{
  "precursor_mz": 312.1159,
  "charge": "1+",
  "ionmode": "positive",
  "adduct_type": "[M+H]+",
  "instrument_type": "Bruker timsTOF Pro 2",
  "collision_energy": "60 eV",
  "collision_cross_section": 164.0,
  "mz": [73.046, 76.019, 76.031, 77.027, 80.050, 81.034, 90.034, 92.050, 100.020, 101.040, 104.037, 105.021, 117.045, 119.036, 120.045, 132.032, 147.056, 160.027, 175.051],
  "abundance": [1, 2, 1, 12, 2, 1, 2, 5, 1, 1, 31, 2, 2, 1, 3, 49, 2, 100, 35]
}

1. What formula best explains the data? C14H15F2N3O3
2. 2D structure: COc1cccn2ncc(C(=O)N3CC(O)CC(F)(F)C3)c12
